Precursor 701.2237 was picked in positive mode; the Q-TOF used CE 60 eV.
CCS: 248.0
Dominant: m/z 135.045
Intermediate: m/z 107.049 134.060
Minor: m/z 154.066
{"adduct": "[2M+H]+", "formula": "C17H16F2N2O4", "diagnostic_ions": "135.045 = methylenedioxybenzyl or methoxybenzoyl, 107.049 = hydroxybenzyl", "rdbe": "10", "smiles": "O=C(NCc1ccc2c(c1)OCO2)NCc1ccccc1OC(F)F"}
